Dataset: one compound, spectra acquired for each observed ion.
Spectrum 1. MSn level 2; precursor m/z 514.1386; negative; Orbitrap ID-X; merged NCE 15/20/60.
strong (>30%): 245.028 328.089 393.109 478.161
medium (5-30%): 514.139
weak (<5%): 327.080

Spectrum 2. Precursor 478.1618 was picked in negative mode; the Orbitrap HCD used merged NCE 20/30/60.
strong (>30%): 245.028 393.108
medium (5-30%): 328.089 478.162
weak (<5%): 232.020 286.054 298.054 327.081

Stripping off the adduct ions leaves 479.1692 from 514.1386 as [M+Cl]-; 479.1691 from 478.1618 as [M-H]-.
Which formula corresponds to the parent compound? C23H25ClF3N5O. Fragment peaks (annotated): from the [M+Cl]- precursor, 478.161 C23H24ClF3N5O-, 393.109 C19H17ClF3N4-. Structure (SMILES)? CC(C)NC(=O)N1CCC(N=C2Nc3cc(F)ccc3N(CC(F)F)c3ccc(Cl)cc32)C1. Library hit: NVS-PAK1-1.
